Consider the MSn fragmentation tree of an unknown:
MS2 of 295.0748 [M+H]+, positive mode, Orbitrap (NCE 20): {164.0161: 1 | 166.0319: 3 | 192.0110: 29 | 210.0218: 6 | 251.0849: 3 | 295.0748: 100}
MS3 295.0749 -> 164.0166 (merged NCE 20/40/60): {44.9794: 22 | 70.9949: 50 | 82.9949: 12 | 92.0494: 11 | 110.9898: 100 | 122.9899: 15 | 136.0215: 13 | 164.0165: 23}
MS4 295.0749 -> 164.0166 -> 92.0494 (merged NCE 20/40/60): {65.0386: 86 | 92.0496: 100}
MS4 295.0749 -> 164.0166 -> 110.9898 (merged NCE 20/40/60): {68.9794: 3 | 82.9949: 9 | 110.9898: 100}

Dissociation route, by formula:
C13H15N2O4S+ -(C5H9NO3)-> C8H6NOS+ -(C3H3N)-> C5H3OS+
- Which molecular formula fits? C13H14N2O4S
- SMILES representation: c1ccc(-c2nc(C(=O)N(C)C(C)C(=O)O)c(C)s2)o1
